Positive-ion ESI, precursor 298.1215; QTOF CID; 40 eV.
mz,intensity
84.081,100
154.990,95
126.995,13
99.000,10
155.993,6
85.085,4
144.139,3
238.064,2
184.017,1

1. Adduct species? [M+H]+
2. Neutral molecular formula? C15H20ClNO3
3. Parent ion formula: C15H21ClNO3+
4. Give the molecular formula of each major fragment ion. 154.990 C7H4ClO2+; 126.995 C6H4ClO+; 99.000 C5H4Cl+; 84.081 C5H10N+
5. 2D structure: CCCOC1CCCN(C(=O)c2cc(Cl)ccc2O)C1
